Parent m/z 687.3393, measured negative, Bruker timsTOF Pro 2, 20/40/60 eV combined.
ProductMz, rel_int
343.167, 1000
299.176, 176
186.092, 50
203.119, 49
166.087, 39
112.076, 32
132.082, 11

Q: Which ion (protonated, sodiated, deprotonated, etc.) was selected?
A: [2M-H]-
Q: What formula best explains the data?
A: C19H24N2O4
Q: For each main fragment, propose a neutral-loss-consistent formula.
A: 343.167 C19H23N2O4-, 299.176 C18H23N2O2-, 203.119 C12H15N2O-, 186.092 C12H12NO-, 166.087 C9H12NO2-, 112.076 C6H10NO-
Q: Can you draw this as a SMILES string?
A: C(=O)(NC(C)C(=O)N1CCc2c(cccc2C(=O)O)C1)C1CCCC1
